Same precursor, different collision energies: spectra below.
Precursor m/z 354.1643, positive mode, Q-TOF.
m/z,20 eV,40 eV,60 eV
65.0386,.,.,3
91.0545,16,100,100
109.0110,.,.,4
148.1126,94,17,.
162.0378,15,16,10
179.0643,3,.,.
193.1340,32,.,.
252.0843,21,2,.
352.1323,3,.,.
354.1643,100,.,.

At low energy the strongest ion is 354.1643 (C20H24N3OS+), but at high energy 91.0545 (C7H7+) outgrows it.
1. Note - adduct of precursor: [M+H]+
2. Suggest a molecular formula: C20H23N3OS
3. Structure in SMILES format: CCN(CC(=O)NCCc1nc2ccccc2s1)Cc1ccccc1
